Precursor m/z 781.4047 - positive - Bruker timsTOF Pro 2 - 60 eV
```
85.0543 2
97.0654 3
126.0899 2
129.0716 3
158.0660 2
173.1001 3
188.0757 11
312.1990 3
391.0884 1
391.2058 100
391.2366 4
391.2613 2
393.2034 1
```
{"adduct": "[2M+H]+", "formula": "C21H30N2O3S", "fragments": "188.0757 C8H14NO2S+", "rdbe": "8", "groups": "amide, benzene ring, morpholine", "smiles": "c1cccc2c1CC(CC(=O)N1CCOC3(CCS(=O)(=NC)CC3)C1)CC2"}
